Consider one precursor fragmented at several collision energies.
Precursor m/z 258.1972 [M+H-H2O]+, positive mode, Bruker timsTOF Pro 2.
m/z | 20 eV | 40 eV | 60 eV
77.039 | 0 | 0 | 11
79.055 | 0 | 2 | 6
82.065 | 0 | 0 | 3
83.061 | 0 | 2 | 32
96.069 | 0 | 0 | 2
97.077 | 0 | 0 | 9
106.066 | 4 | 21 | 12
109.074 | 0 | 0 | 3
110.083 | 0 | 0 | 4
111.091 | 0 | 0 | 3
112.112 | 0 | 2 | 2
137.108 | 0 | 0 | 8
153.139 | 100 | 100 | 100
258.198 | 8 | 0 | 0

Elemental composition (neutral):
C16H25N3O
Structure, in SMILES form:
CC1CCCN(C(=O)CC(N)c2ccccc2)C1CN
